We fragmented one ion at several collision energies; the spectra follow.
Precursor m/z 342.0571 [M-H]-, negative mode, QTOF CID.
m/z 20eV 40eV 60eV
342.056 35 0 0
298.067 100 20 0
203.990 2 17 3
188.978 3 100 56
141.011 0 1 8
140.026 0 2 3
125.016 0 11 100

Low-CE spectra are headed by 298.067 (C14H17ClNO2S-); high-CE spectra are headed by 125.016 (C7H6Cl-).
- Determine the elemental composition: C15H18ClNO4S
- Structure, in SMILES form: Cc1cc(S(=O)(=O)N2CC(C(=O)O)C(C3CC3)C2)ccc1Cl
